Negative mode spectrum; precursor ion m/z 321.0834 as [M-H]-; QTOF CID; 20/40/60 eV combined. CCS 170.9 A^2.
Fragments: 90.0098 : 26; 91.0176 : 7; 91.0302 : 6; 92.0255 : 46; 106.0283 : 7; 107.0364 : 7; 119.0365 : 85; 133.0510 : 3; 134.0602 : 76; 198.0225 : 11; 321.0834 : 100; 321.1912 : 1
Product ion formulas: 119.0365 C5H3N4-; 107.0364 C4H3N4-; 92.0255 C4H2N3-; 91.0302 C5H3N2-; 90.0098 C4N3-. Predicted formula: C14H15FN4O2S. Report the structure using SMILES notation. CCn1ncc(C#N)c1NS(=O)(=O)Cc1ccc(C)c(F)c1.
